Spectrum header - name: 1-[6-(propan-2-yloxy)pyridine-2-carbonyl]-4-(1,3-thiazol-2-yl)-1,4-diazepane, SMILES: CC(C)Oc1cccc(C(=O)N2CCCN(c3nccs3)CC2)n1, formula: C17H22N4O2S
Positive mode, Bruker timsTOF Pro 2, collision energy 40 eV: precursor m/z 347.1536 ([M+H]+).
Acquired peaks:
94.029	85
122.024	100
141.048	51
151.051	78
177.066	54
179.082	73
205.098	68
305.107	94
Collision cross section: 173.6
